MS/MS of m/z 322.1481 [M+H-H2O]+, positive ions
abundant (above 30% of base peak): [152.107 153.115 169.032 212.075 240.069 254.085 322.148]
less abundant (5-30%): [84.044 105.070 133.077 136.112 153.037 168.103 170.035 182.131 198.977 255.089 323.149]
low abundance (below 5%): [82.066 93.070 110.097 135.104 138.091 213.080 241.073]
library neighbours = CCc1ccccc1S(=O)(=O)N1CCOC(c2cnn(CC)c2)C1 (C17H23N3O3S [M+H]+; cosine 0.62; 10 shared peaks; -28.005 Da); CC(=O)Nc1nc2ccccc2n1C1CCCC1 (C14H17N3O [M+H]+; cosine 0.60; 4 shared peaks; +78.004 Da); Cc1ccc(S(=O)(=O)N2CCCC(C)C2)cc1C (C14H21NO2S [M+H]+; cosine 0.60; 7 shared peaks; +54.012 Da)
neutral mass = 339.1504
formula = C17H25NO4S
precursor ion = C17H24NO3S+
rdbe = 6
smiles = Cc1ccc(S(=O)(=O)N2CCOCC2C2CCCC2O)cc1C
instrument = Bruker timsTOF Pro 2
collision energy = 20 eV
ccs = 174.5
